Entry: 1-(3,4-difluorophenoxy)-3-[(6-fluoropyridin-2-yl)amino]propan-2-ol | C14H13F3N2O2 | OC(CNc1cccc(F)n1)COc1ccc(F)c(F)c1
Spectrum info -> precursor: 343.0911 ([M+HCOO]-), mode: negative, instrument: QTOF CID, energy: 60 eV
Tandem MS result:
129.015 100 C6H3F2O-
89.003 14 C6HO-
109.009 6 C6H2FO-
CCS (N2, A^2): 172.8
